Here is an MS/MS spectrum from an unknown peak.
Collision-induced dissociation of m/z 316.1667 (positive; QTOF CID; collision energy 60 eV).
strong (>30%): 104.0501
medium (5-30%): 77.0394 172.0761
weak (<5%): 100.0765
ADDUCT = [M+H]+
FORMULA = C17H21N3O3
SMILES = Cc1oc(-c2ccccc2)nc1CN1CCOC(C)C1C(N)=O
